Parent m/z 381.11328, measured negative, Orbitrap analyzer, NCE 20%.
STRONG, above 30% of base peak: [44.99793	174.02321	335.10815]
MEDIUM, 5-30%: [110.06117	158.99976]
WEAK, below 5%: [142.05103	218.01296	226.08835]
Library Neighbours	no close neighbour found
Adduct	[M+HCOO]-
Formula	C16H20N2O4S
Smiles	CN(C)S(=O)(=O)c1ccc(C(=O)NCCCc2ccccc2)o1
